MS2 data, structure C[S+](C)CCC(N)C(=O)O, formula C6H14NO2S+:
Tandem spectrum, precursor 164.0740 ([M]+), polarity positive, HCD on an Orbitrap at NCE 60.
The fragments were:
44.0493, 5
56.0492, 100
74.0232, 13
74.0596, 2
